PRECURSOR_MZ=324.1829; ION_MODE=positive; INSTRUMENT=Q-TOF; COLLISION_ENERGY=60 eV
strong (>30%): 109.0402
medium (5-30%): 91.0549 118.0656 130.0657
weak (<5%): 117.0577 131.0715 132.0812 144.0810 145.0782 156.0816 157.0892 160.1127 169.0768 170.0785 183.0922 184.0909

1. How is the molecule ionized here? [M+H]+
2. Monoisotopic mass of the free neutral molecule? 323.1746
3. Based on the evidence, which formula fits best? C18H21N5O
4. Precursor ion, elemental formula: C18H22N5O+
5. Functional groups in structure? amide, benzene ring, pyrazole
6. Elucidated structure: c1(C(=O)Nc2cnn(-c3cccc(C)c3)c2CCC)ccnn1C
7. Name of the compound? 1-methyl-N-[1-(3-methylphenyl)-5-propyl-1H-pyrazol-4-yl]-1H-pyrazole-5-carboxamide
